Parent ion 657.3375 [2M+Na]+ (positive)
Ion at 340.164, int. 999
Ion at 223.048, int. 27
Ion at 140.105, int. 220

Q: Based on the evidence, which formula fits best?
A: C17H23N3O3
Q: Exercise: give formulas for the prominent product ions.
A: 340.164 C17H23N3NaO3+; 140.105 C6H15NNaO+
Q: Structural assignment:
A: CCN(CC(C)(C)O)C(=O)NCc1coc(-c2ccccc2)n1
Q: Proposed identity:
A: 3-ethyl-3-(2-hydroxy-2-methylpropyl)-1-[(2-phenyl-1,3-oxazol-4-yl)methyl]urea
Q: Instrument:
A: Bruker timsTOF Pro 2
Q: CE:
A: 20/40/60 eV combined
Q: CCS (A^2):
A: 249.7
